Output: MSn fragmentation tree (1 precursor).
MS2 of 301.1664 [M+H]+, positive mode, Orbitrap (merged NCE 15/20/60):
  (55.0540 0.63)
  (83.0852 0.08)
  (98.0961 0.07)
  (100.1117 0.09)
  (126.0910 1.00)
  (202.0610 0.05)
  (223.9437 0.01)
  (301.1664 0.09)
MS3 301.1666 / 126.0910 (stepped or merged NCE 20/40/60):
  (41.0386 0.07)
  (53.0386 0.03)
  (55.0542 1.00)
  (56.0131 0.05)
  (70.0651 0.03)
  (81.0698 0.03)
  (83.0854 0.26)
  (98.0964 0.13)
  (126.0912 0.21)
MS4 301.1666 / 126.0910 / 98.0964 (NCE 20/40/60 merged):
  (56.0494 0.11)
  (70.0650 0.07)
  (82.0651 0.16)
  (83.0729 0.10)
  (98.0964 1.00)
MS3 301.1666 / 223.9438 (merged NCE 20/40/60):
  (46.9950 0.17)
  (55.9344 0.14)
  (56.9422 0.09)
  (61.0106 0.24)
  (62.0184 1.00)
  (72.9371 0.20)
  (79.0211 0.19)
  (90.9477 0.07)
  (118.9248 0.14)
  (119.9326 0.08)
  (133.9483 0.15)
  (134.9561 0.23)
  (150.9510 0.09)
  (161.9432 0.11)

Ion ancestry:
C16H21N4O2+, minus C9H9N3O gives C7H12NO+, minus CO gives C6H12N+
{"formula": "C16H20N4O2", "smiles": "Cc1nc(-c2ccccc2NC(=O)N2CCCCCC2)no1"}
